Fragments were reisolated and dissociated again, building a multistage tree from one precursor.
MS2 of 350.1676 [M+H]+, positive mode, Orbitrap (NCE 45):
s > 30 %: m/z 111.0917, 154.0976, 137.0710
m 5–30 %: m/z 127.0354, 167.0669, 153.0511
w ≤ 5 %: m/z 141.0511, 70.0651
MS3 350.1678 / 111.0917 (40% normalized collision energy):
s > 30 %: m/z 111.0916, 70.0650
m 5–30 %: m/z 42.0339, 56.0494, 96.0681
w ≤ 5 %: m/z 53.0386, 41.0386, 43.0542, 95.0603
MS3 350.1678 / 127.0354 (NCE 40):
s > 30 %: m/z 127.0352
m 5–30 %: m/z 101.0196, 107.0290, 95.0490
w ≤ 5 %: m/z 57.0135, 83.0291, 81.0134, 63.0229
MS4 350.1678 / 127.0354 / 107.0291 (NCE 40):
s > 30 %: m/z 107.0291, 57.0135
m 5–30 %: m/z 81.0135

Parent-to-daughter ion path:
C18H22F2N3O2+, minus C12H11F2NO2 gives C6H11N2+
C18H22F2N3O2+, minus C11H17N3O2 gives C7H5F2+, minus FH gives C7H4F+
- Formula: C18H21F2N3O2
- Output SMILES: Cc1nn(C)c(C)c1C(=O)NC1(c2ccc(F)cc2F)CCOCC1
- What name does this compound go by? N-[4-(2,4-difluorophenyl)oxan-4-yl]-1,3,5-trimethyl-1H-pyrazole-4-carboxamide
